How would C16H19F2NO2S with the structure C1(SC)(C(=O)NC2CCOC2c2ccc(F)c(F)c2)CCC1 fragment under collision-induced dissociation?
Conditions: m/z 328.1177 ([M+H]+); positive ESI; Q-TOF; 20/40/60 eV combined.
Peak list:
73.0116/19% = C3H5S+,101.0426/100% = C5H9S+,127.0362/28% = C7H5F2+,165.0518/13% = C10H7F2+,182.0785/44% = C10H10F2N+,183.0663/17%,328.1182/72% = C16H20F2NO2S+
